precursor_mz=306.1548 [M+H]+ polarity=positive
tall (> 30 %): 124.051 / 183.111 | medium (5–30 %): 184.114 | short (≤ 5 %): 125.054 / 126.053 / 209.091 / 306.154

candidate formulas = C9H19F4N5O2 (+0.1 ppm), C12H18F3N5O (+3.9 ppm), C14H19N5O3 (-4.1 ppm), C12H24N3O4P (-9.6 ppm); 20 CHNOPSFCl formulas within 10 ppm
formula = C12H18F3N5O
precursor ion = C12H19F3N5O+
fragments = 183.111 C7H14F3N2+; 124.051 C5H6N3O+
smiles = CC1CN(C(=O)Nc2ccn(C)n2)CCN1CC(F)(F)F
instrument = Bruker timsTOF Pro 2
collision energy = 20 eV
